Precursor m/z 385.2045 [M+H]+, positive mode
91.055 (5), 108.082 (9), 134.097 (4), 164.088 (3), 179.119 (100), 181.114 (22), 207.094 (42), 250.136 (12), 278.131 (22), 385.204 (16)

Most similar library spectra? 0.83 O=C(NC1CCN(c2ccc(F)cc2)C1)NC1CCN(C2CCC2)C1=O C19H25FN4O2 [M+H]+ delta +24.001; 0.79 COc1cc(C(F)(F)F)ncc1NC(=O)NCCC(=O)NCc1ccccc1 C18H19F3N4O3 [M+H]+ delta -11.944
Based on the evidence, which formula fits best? C21H25FN4O2
MS2 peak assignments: 278.131 C14H17FN3O2+, 250.136 C13H17FN3O+, 207.094 C11H12FN2O+, 181.114 C10H14FN2+, 164.088 C10H11FN+, 91.055 C7H7+
Diagnostic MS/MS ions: 91.055 = benzyl/tropylium
Putative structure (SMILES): CC(NC(=O)NC1CCN(c2ccccc2F)C1)C(=O)NCc1ccccc1
Instrument: Bruker timsTOF Pro 2
Which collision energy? 20 eV
